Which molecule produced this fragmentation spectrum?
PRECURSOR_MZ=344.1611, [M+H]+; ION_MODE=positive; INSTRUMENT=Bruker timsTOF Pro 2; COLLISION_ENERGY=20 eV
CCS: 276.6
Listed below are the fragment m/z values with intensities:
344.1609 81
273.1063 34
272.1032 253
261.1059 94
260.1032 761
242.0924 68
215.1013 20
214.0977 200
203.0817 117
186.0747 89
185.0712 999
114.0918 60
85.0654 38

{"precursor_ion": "C18H22N3O4+", "formula": "C18H21N3O4", "name": "2-{1-[3-(4-methylphenyl)-1H-pyrazol-5-yl]-N-(oxan-4-yl)formamido}acetic acid", "smiles": "Cc1ccc(-c2cc(C(=O)N(CC(=O)O)C3CCOCC3)[nH]n2)cc1"}
